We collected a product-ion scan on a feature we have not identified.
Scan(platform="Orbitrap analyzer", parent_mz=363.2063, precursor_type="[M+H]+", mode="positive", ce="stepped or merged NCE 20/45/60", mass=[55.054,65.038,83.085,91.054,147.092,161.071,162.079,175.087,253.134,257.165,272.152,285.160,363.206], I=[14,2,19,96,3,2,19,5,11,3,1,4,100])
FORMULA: C23H26N2O2
SMILES: O=C(Nc1ccc2c(c1)CCC(=O)N2Cc1ccccc1)C1CCCCC1
